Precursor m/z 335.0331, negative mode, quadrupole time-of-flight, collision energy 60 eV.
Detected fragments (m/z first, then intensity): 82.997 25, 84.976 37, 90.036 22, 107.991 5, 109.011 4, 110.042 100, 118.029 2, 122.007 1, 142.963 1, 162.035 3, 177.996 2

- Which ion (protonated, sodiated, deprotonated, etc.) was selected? [M-H]-
- Monoisotopic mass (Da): 336.0402
- PRECURSOR_FORMULA: C15H12FN2O2S2-
- What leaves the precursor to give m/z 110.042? C9H7NO2S2
- Provide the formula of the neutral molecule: C15H13FN2O2S2
- List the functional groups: amide, thioether, benzene ring, thiophene, aryl fluoride
- Putative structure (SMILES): O=C(Nc1cccc(F)c1)C1CSCN1C(=O)c1ccsc1
